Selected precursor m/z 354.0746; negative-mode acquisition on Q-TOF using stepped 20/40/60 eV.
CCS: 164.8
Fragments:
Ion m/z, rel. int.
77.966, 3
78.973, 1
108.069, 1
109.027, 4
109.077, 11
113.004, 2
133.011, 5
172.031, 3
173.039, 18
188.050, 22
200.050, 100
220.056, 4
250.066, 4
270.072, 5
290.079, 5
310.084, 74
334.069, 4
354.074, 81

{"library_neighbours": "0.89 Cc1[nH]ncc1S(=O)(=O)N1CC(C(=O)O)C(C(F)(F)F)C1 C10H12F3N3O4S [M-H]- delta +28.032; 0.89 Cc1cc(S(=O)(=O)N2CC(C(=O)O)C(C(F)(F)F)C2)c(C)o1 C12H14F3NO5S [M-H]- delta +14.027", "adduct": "[M-H]-", "formula": "C12H16F3N3O4S", "fragments": "310.084 C11H15F3N3O2S-, 200.050 C7H10N3O2S-, 188.050 C6H10N3O2S-", "smiles": "Cc1nn(C)c(C)c1S(=O)(=O)N1CC(C(=O)O)C(C(F)(F)F)C1", "name": "(3S,4S)-4-(trifluoromethyl)-1-[(1,3,5-trimethyl-1H-pyrazol-4-yl)sulfonyl]pyrrolidine-3-carboxylic acid"}
